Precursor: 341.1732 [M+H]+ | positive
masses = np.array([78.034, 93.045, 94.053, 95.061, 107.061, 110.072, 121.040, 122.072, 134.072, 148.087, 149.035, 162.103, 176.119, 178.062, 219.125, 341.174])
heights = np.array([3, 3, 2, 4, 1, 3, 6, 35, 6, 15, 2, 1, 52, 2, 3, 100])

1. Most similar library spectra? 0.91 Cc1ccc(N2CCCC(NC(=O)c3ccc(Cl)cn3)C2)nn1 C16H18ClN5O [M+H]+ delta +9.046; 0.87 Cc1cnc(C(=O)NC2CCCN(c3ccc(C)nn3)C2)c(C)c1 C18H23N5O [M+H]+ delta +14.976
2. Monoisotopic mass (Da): 340.1648
3. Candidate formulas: C17H20N6O2 (+3.4 ppm), C12H18F2N10 (-7.3 ppm), C22H20N4 (-8.4 ppm), C10H25FN8S2 (+9.3 ppm), C17H22F6 (+9.9 ppm); 48 CHNOPSFCl formulas within 10 ppm
4. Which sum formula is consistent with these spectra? C17H20N6O2
5. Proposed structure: Cc1ccc(NCC2CCCN2C(=O)c2ccc(C(N)=O)cn2)nn1
6. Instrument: Bruker timsTOF Pro 2
7. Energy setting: stepped 20/40/60 eV
8. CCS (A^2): 186.7
